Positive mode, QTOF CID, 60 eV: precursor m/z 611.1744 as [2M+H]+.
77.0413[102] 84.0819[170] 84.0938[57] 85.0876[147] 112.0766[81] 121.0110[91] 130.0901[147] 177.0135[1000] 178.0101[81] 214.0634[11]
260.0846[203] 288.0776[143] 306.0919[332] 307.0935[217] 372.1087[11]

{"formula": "C14H15N3O3S", "groups": "carboxylic acid; amide; piperidine; thiophene; pyrazole", "smiles": "O=C(O)C1CCN(C(=O)c2cc(-c3cccs3)[nH]n2)CC1"}
